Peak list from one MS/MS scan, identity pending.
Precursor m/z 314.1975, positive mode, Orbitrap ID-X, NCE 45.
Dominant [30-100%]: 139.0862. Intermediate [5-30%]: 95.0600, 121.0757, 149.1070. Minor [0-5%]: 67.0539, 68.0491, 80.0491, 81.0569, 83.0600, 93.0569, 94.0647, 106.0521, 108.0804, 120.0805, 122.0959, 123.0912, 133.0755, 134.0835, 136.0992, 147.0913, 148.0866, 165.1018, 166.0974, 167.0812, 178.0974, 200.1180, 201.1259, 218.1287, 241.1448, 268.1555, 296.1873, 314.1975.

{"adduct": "[M+H]+", "formula": "C17H23N5O", "smiles": "CN(C)c1ccnc(C(=O)N2CCCCC2c2ccnn2C)c1"}
